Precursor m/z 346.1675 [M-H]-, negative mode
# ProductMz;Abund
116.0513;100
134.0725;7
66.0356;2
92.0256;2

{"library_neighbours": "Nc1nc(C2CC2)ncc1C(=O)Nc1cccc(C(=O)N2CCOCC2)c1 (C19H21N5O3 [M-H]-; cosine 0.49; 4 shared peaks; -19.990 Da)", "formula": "C20H21N5O", "smiles": "c1ccc(-n2nccc2C2OCCC2Nc2ccnc(C3CC3)n2)cc1", "instrument": "Bruker timsTOF Pro 2", "collision_energy": "60 eV", "ccs": "186.0"}
